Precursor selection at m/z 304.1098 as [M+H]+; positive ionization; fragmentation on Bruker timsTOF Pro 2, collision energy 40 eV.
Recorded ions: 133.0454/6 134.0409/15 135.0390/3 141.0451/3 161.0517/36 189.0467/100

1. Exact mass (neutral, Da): 303.1019
2. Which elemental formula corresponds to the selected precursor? C15H15FN3O3+
3. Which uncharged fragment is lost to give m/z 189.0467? C5H9NO2
4. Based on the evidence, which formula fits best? C15H14FN3O3
5. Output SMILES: c1cc(C(=O)N2CCCC2C(=O)O)cc(F)c1-n1cccn1
